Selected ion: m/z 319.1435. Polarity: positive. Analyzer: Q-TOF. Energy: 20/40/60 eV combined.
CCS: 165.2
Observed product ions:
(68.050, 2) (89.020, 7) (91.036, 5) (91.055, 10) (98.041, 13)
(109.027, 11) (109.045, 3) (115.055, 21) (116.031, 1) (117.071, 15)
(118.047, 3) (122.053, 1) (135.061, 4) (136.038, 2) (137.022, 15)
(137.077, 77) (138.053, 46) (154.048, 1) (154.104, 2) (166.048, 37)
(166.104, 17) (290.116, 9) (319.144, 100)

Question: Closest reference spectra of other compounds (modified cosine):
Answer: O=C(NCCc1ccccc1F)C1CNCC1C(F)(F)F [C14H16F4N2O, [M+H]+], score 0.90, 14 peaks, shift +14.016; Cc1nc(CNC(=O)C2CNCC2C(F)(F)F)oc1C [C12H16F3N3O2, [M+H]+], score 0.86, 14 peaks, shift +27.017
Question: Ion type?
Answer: [M+H]+
Question: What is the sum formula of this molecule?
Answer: C15H18F4N2O
Question: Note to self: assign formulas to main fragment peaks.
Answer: 290.116 C14H16F4NO+, 166.048 C6H7F3NO+, 138.053 C5H7F3N+, 137.022 C5H4F3O+, 118.047 C5H6F2N+, 109.027 C4H4F3+, 91.036 C4H5F2+, 89.020 C4H3F2+
Question: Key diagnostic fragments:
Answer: 109.045 = fluorobenzyl
Question: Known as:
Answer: (3S,4S)-N-[2-(4-fluoro-2-methylphenyl)ethyl]-4-(trifluoromethyl)pyrrolidine-3-carboxamide
Question: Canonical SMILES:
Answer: Fc1ccc(CCNC(=O)C2CNCC2C(F)(F)F)c(C)c1
